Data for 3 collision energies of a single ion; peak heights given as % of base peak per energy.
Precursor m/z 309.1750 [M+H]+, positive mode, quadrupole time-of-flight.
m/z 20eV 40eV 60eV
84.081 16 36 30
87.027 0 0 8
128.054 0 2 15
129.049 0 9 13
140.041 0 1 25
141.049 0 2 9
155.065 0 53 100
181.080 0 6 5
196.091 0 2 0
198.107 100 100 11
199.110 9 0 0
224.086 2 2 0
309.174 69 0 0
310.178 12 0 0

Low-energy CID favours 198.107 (C9H16N3S+), whereas high-energy CID favours 155.065 (C7H11N2S+).
Question: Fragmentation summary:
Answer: 198.107 C9H16N3S+, 155.065 C7H11N2S+, 140.041 C6H8N2S+, 129.049 C5H9N2S+, 84.081 C5H10N+
Question: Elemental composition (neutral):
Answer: C15H24N4OS
Question: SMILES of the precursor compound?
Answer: CCc1cnc(N2CCN(C(=O)C(N)C3CCC3)CC2)s1
